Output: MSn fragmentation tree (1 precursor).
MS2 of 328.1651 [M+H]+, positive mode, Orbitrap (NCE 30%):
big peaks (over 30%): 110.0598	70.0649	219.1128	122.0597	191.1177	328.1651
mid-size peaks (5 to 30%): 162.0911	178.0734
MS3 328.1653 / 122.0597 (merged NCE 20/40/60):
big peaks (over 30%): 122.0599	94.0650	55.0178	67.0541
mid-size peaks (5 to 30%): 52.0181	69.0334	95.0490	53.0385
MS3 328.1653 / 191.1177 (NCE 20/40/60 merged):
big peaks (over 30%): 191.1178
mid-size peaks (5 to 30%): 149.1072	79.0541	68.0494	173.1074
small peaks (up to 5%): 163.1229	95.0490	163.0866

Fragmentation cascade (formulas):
C18H22N3O3+, minus C11H14N2O2 gives C7H8NO+
C18H22N3O3+, minus C7H7NO2 gives C11H15N2O+
{"formula": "C18H21N3O3", "smiles": "C1CCc2onc(C(=O)N3CCC(Oc4ccc(C)cn4)C3)c2C1"}
